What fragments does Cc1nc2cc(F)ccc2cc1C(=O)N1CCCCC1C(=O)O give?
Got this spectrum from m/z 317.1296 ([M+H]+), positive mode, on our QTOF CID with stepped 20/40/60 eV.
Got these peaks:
84.0811 | 2 <C5H10N+> / 133.0454 | 44 / 140.0497 | 2 <C10H6N+> / 146.0409 | 3 <C9H5FN+> / 159.0482 | 2 <C10H6FN+> / 160.0565 | 65 <C10H7FN+> / 162.0717 | 9 <C10H9FN+> / 188.0515 | 45 <C11H7FNO+> / 190.0671 | 25 <C11H9FNO+> / 206.0618 | 8 / 317.1303 | 100 <C17H18FN2O3+>
Ion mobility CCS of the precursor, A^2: 172.3
